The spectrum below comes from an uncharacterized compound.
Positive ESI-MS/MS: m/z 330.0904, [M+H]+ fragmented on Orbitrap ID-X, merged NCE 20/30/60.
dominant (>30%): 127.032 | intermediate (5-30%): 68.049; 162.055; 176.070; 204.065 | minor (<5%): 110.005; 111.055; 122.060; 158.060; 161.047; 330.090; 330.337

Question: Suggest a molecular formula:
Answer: C16H15N3O3S
Question: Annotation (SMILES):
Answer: c1cc(N2C(=O)CC(Sc3nccc(C)n3)C2=O)ccc1OC
